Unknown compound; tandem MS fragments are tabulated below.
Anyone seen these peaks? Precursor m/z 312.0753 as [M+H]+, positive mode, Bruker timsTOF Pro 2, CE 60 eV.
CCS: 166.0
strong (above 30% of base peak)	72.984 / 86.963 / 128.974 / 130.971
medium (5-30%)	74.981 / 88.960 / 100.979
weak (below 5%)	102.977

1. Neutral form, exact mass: 311.0673
2. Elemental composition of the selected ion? C13H15ClN3O4+
3. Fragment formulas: 128.974 C5H2ClO2+; 100.979 C4H2ClO+; 72.984 C3H2Cl+
4. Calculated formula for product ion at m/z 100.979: C4H2ClO+
5. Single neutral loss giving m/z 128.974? C8H13N3O2
6. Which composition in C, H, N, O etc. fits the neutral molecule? C13H14ClN3O4
7. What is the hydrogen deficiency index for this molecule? 8
8. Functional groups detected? amide; imide; urea; piperazine; furan; aryl chloride
9. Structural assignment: CCN1C(=O)C2CN(C(=O)c3ccoc3Cl)CCN2C1=O
